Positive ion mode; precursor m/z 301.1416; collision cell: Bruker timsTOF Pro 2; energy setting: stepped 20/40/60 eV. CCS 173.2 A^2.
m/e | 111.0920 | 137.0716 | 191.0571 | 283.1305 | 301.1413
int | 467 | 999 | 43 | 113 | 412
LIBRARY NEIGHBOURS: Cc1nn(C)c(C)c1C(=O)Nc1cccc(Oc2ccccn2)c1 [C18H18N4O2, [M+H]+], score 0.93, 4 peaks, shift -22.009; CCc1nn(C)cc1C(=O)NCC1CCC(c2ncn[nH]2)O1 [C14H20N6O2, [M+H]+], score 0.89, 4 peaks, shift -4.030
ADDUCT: [M+H]+
CANDIDATE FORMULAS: C14H16N6O2 (+2.8 ppm), C9H17ClN10 (+5.7 ppm), C19H18F2O (+5.8 ppm), C9H14F2N10 (-9.2 ppm), C12H26Cl2N2O2 (-9.4 ppm); 37 CHNOPSFCl formulas within 10 ppm
FORMULA: C14H16N6O2
FRAGMENTS: 283.1305 C14H15N6O+, 191.0571 C8H7N4O2+, 137.0716 C7H9N2O+, 111.0920 C6H11N2+
NEUTRAL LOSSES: H2O (water) to 283.1305
SMILES: Cc1ccc(-c2nnc(NC(=O)c3c(C)nn(C)c3C)[nH]2)o1
